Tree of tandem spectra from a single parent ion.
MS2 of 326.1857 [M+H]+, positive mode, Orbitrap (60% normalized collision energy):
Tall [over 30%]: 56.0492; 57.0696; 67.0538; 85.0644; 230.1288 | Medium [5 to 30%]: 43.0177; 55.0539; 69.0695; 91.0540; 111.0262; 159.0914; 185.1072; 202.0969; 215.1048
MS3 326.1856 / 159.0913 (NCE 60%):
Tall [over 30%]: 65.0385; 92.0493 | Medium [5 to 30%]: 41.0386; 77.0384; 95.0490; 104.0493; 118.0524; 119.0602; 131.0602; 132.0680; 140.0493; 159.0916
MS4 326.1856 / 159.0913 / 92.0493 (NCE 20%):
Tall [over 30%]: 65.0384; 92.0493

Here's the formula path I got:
C19H24N3O2+, minus C9H13NO2 gives C10H11N2+, minus C4H5N gives C6H6N+
1. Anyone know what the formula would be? C19H23N3O2
2. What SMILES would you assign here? O=C(C1CCOCC1)N1CC(n2c(C3CC3)nc3ccccc32)C1
